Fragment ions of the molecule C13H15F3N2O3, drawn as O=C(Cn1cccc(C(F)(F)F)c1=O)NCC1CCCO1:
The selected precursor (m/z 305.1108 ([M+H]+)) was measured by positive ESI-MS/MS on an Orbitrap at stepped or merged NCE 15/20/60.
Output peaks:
+++ (above 30% of base peak):
102.091 [C5H12NO+]	148.037 [C6H5F3N+]	204.027 [C8H5F3NO2+]
++ (5-30%):
144.025 [C6H4F2NO+]	146.021 [C6H3F3N+]	164.032 [C6H5F3NO+]	176.032 [C7H5F3NO+]	194.042
+ (below 5%):
85.065 [C5H9O+]	128.031 [C6H4F2N+]	305.111 [C13H16F3N2O3+]
